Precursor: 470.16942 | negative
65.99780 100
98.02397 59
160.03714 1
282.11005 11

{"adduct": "[M-H]-", "formula": "C25H24F3N3O3", "class": "Organoheterocyclic compounds > Quinolines and derivatives > Phenylquinolines", "smiles": "COC(=O)C1=C(N)N(c2cccc(C(F)(F)F)c2)C2=C(C(=O)CC(C)(C)C2)C1c1cccnc1", "instrument": "Orbitrap ID-X", "collision_energy": "NCE 60%"}
